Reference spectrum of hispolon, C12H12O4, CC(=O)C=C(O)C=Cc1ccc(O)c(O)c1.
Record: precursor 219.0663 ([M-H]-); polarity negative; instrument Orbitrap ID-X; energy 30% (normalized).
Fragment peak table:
219.0669   61 (C12H11O4-); 177.0561   102 (C10H9O3-); 161.0247   165; 135.0452   999 (C8H7O2-)
